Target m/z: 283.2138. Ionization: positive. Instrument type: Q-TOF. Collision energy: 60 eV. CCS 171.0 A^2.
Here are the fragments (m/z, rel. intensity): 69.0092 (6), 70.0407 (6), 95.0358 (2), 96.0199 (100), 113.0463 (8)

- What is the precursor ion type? [M+H]+
- Which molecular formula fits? C14H26N4O2
- What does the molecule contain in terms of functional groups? amide, alcohol
- Structure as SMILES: CC(C)(C)n1cnc(C(=O)NC(C)(C)C(C)(C)CO)n1
